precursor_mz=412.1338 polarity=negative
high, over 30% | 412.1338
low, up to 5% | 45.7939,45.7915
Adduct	[M-H]-
Formula	C21H23N3O4S
Instrument	Orbitrap ID-X
Collision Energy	20% (normalized)
